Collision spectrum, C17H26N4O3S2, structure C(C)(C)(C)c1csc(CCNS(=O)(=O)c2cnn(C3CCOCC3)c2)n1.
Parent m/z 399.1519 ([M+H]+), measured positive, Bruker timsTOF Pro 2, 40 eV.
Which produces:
peak_mz  abundance  assignment
83.0493  0.06  C5H7O+
112.0218  0.08  C5H6NS+
121.0763  0.09  C7H9N2+
130.9914  0.16  C3H3N2O2S+
153.1027  0.06  C8H13N2O+
154.0686  0.06  C8H12NS+
155.0768  0.21  C8H13NS+
156.0845  0.30  C8H14NS+
168.0846  0.58  C9H14NS+
183.0958  0.07  C9H15N2S+
197.1112  0.05
215.0489  0.49
247.0576  1.00
249.0541  0.11
315.0947  0.11  C12H19N4O2S2+
399.1521  0.20  C17H27N4O3S2+
